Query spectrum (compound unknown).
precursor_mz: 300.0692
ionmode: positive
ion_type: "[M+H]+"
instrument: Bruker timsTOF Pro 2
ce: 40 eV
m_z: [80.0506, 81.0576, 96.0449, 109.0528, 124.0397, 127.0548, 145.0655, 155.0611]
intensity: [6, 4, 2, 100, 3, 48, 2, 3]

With [M+H]+ as the ion type, we get M = 300.0692 - 1.0073 = 299.0619.
Exam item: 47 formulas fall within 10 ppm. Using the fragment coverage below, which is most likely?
C14H7F2N5O +0.2 ppm, 100%
C16H13NO3S +1.0 ppm, 100%
C13H14FNO4S -2.8 ppm, 100%
C11H8F3N5O2 -3.6 ppm, 100%
C8H9F4N5O3 -7.5 ppm, 100%
C16H13NO3S and C14H7F2N5O tie on the fragments. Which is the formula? C16H13NO3S (+1.0 ppm, RDBE 11).
Sub-formulas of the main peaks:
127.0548 C10H7+, loss of C6H7NO3S
109.0528 C6H7NO+, loss of C10H7O2S
81.0576 C5H7N+, loss of C11H7O3S
80.0506 C5H6N+, loss of C11H8O3S
Output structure N(c1cccc(O)c1)S(=O)(=O)c1ccc2ccccc2c1, formula C16H13NO3S.
